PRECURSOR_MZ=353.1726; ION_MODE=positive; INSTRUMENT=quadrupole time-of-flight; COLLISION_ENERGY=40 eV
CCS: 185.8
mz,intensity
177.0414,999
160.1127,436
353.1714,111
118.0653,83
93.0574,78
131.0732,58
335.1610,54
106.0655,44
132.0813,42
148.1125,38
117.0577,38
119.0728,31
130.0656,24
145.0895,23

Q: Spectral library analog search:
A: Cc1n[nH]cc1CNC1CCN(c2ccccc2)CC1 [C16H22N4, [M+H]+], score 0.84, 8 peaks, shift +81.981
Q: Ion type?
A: [M+H]+
Q: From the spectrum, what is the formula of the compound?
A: C18H20N6O2
Q: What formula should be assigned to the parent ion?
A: C18H21N6O2+
Q: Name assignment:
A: 1-methyl-3-[(2S)-2-[2-(pyridin-2-yl)ethyl]pyrrolidine-1-carbonyl]-1H,6H,7H-pyrazolo[4,3-d]pyrimidin-7-one
Q: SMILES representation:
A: C(CC1CCCN1C(=O)c1nn(C)c2c(=O)[nH]cnc12)c1ccccn1
